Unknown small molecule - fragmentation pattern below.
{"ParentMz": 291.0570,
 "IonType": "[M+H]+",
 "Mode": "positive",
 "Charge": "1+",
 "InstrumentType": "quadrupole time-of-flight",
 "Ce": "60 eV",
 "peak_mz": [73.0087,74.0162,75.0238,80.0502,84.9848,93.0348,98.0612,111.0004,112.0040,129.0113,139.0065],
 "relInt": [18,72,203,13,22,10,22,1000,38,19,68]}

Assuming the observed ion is [M+H]+, M is 291.0570 - 1.0073 = 290.0497 Da.
Only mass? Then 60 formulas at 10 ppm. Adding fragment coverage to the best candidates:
C8H9F2N6O2P +1.6 ppm, 100%
C11H15ClN2O3S +1.8 ppm, 100%
C10H15N2O4PS +2.4 ppm, 100%
C9H14N4O3S2 -3.5 ppm, 100%
Coverage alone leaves C11H15ClN2O3S and C9H14N4O3S2 tied. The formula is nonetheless C11H15ClN2O3S (+1.8 ppm, RDBE 5).
Taking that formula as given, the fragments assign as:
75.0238 C6H3+, loss of C5H13ClN2O3S
74.0162 C6H2+, loss of C5H14ClN2O3S
Structural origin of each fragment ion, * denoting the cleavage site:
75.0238 *c1ccc(*)cc1
74.0162 *c1ccc(*)cc1
Hit: 1-[4-(4-chlorobenzenesulfonyl)morpholin-2-yl]methanamine, C11H15ClN2O3S, NCC1CN(S(=O)(=O)c2ccc(Cl)cc2)CCO1
